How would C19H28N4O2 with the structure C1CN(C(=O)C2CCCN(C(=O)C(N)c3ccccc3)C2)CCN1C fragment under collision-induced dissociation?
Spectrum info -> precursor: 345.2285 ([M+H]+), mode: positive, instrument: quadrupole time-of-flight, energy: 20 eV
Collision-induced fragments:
(345.228 | 100)
(300.207 | 89)
(212.176 | 79)
(328.202 | 48)
(106.065 | 12)
(210.161 | 5)
(327.217 | 3)
Collision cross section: 178.4
